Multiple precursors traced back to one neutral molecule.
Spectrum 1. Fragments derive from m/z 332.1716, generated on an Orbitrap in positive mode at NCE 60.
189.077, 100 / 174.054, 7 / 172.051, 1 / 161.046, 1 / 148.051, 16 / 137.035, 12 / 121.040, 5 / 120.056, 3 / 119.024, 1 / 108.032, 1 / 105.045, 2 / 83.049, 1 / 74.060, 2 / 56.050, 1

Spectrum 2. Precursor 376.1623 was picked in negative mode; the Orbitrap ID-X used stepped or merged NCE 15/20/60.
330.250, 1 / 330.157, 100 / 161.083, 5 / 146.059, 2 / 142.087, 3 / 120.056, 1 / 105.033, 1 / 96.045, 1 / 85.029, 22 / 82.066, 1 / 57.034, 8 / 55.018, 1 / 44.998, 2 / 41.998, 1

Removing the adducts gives 331.1643 from 332.1716 as [M+H]+; 331.1641 from 376.1623 as [M+HCOO]-.
FORMULA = C16H21N5O3
FRAGMENTS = from the [M+HCOO]- precursor, 330.157 C16H20N5O3-, 161.083 C8H9N4-, 85.029 C4H5O2-, 57.034 C3H5O-
SMILES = Cc1nn(C)c2ncc(NC(=O)N3CCOC4(CCOC4)C3)cc12
